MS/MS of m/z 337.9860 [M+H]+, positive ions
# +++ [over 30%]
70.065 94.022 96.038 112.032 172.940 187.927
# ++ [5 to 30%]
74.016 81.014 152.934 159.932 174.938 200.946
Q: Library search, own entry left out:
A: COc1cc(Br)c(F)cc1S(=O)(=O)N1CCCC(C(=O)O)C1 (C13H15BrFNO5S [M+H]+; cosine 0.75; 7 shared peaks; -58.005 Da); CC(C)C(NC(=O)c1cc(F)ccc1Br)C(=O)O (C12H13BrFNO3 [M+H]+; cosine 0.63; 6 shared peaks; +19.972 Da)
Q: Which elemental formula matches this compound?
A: C11H13BrFNO3S
Q: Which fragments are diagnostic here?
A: 70.065 = pyrrolinium (proline/pyrrolidine immonium)
Q: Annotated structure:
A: COc1cc(Br)c(F)cc1S(=O)(=O)N1CCCC1
Q: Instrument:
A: Bruker timsTOF Pro 2
Q: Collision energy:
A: 60 eV
Q: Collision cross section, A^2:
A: 160.6
